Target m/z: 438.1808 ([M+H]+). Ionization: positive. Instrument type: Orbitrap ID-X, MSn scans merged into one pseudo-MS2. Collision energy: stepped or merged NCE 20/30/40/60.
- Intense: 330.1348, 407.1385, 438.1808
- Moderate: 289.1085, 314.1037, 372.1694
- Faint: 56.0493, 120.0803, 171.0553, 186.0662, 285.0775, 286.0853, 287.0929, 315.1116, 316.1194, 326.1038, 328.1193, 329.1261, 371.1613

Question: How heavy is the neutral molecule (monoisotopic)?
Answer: 437.1731
Question: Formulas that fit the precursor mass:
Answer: C18H33FN3O2PS2 (-0.1 ppm), C22H24ClN7O (+1.0 ppm), C22H32ClN3S2 (+2.1 ppm); 86 CHNOPSFCl formulas within 5 ppm
Question: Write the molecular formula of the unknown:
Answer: C22H24ClN7O
Question: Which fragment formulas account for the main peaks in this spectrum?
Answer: 407.1385 C21H20ClN6O+, 330.1348 C19H16N5O+, 314.1037 C18H12N5O+, 289.1085 C17H13N4O+
Question: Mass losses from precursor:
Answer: CH5N (methylamine) to 407.1385
Question: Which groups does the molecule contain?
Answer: amide, secondary amine, aniline nitrogen, benzene ring, piperazine, pyrimidine, aryl chloride
Question: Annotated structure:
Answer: CNC(=O)c1ccccc1Nc1nc(Nc2ccc(N3CCNCC3)cc2)ncc1Cl
